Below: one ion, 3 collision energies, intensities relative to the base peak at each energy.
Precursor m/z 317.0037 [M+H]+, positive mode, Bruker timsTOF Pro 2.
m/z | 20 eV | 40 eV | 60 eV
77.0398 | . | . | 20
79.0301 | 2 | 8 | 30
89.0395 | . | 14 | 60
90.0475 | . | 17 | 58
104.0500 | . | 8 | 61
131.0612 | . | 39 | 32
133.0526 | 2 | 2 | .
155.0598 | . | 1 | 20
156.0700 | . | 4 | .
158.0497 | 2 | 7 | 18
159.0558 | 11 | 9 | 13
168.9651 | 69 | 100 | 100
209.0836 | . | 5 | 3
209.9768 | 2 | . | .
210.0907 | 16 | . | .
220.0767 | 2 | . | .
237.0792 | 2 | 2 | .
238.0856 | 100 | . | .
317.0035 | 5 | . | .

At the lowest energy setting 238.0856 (C13H10N4O+) is the base peak; at the highest, 168.9651 (C7H6Br+) is.
Main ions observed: 238.0856 C13H10N4O+, 210.0907 C12H10N4+, 168.9651 C7H6Br+, 159.0558 C9H7N2O+, 158.0497 C9H6N2O+, 131.0612 C8H7N2+, 90.0475 C7H6+, 89.0395 C7H5+
Formula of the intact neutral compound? C13H9BrN4O
Proper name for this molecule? 2-{3-[(3-bromophenyl)methyl]-1,2,4-oxadiazol-5-yl}pyrazine
Report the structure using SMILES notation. Brc1cccc(Cc2noc(-c3cnccn3)n2)c1
